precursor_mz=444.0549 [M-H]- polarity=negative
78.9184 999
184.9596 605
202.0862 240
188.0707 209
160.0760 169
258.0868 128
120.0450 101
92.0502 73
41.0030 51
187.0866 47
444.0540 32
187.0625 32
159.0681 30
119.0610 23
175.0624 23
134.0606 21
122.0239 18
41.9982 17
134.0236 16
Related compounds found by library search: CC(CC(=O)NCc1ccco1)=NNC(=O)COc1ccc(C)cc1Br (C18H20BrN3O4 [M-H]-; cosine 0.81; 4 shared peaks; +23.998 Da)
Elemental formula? C20H20BrN3O4
Structure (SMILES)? O=C(NNC(=O)COc1ccc(Br)cc1C)c1ccc(NC(=O)C2CC2)cc1
Which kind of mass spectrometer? Orbitrap ID-X, MSn scans merged into one pseudo-MS2
Collision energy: NCE 20/30/40/60 merged
